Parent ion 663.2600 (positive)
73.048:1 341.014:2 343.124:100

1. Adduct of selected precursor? [2M+Na]+
2. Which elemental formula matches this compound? C14H19F3N2O3
3. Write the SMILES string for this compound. O=C1CC(C(=O)N2CCOCC23CCC3)CN1CC(F)(F)F
4. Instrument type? Bruker timsTOF Pro 2
5. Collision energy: stepped 20/40/60 eV
6. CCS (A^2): 235.2
